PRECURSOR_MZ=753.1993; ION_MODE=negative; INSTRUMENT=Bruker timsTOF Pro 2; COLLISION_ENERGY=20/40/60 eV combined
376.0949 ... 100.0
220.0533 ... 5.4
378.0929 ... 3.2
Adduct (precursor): [2M-H]-. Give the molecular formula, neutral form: C19H20ClNO5. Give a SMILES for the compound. Cc1oc(CNC(=O)C2(c3ccccc3Cl)CCOCC2)cc1C(=O)O.
